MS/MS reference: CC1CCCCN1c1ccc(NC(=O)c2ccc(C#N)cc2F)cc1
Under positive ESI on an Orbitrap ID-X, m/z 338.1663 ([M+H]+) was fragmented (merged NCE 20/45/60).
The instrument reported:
[338.166 : 100 (C20H21FN3O+); 268.088 : 40 (C15H11FN3O+); 256.088 : 13 (C14H11FN3O+); 255.080 : 6; 148.019 : 14 (C8H3FNO+); 122.060 : 12 (C7H8NO+); 109.052 : 3; 108.068 : 2 (C6H8N2+); 107.060 : 8 (C6H7N2+); 83.085 : 2 (C6H11+); 55.054 : 20 (C4H7+)]
